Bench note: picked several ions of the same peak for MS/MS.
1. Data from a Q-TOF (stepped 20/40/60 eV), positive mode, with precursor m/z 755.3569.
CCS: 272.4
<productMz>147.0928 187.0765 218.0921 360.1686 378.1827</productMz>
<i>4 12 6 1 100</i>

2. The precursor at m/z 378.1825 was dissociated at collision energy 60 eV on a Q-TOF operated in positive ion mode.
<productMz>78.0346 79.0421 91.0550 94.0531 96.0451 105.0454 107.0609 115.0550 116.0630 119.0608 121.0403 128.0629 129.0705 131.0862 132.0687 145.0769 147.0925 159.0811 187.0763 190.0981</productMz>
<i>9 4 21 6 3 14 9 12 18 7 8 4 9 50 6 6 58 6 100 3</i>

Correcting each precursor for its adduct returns 377.1748 from 755.3569 as [2M+H]+, 377.1752 from 378.1825 as [M+H]+.
- Suggest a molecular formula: C22H23N3O3
- List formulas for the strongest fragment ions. from the [2M+H]+ precursor, 378.1827 C22H24N3O3+, 218.0921 C11H12N3O2+, 187.0765 C12H11O2+, 147.0928 C9H11N2+
- Best-matching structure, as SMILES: Cc1ccc(C)c2c(C)c(C(=O)NC3CCCN(c4cccnc4)C3=O)oc12
- Best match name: 3,4,7-trimethyl-N-[2-oxo-1-(pyridin-3-yl)piperidin-3-yl]-1-benzofuran-2-carboxamide
